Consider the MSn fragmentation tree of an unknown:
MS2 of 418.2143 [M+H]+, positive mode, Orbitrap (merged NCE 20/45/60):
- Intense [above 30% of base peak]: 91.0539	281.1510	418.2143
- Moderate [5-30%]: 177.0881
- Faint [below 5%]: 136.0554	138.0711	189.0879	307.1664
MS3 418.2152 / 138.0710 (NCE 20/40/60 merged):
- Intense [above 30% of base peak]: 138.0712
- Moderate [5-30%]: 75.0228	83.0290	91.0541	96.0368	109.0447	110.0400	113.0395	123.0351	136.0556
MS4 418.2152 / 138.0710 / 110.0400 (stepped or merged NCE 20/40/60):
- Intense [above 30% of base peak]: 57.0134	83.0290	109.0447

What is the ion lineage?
C23H25FN7+, minus C15H16N6 gives C8H9FN+, minus C2H4 gives C6H5FN+
Q: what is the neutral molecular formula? C23H24FN7
Connectivity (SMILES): Cn1ncc2c(NCc3ccccc3)nc(N3CCN(c4ccc(F)cc4)CC3)nc21
